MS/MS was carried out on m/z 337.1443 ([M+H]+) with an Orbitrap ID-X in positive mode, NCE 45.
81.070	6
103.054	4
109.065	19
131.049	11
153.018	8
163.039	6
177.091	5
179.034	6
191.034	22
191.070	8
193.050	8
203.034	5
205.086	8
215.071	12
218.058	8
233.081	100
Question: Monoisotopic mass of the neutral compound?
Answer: 336.1362
Question: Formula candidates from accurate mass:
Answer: C15H26Cl2N2O2 (-0.3 ppm), C21H20O4 (+2.6 ppm), C15H22F2O6 (-4.2 ppm), C12H25N4O3PS (-4.4 ppm); 32 CHNOPSFCl formulas within 5 ppm
Question: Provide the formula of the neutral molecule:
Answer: C21H20O4
Question: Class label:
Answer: Phenylpropanoids and polyketides > Flavonoids > Pyranoflavonoids
Question: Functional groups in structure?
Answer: ketone, methoxy, benzene ring
Question: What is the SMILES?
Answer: COc1cc2c(c3c1C(=O)CC(c1ccccc1)O3)C1C(O2)C1(C)C
